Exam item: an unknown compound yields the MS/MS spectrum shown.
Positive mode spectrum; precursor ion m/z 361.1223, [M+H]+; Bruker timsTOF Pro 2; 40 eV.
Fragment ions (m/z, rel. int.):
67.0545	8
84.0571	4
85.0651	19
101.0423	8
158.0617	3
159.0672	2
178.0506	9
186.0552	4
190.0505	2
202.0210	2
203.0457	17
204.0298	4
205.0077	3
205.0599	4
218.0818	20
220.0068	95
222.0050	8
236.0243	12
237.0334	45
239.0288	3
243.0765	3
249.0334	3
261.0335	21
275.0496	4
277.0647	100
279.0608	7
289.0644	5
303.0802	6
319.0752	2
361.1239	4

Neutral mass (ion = [M+H]+): 361.1223 - 1.0073 = 360.1150 Da.
Got 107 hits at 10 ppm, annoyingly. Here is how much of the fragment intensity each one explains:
C11H20N8O2S2 -0.1 ppm, 66%
C8H16ClF3N10O +0.3 ppm, 77%
C9H22FN6O4PS +1.5 ppm, 85%
C18H20N2O4S +1.8 ppm, 94%
C16H22F2N2OS2 +2.4 ppm, 92%
On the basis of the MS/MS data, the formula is C18H20N2O4S (+1.8 ppm; 10 rings and double bonds).
Fragment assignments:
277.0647 C13H13N2O3S+, loss of C5H8O
261.0335 C12H9N2O3S+, loss of C6H12O
236.0243 C10H8N2O3S+, loss of C8H13O
220.0068 C10H6NO3S+, loss of C8H15NO
203.0457 C10H7N2O3+, loss of C8H14OS
85.0651 C5H9O+, loss of C13H12N2O3S
67.0545 C5H7+, loss of C13H14N2O4S
Fragment-to-structure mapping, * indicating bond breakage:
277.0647 *n1c(SCC=C)nc2cc(C(=O)OC)ccc2c1=O
236.0243 *Sc1nc2cc(C(=O)OC)ccc2c(=O)n1*
203.0457 *c1nc2cc(C(=O)OC)ccc2c(=O)n1*
85.0651 *CC1CCCO1
Compound: methyl 4-oxo-3-[(oxolan-2-yl)methyl]-2-(prop-2-en-1-ylsulfanyl)-3,4-dihydroquinazoline-7-carboxylate. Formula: C18H20N2O4S. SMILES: C=CCSc1nc2cc(C(=O)OC)ccc2c(=O)n1CC1CCCO1.
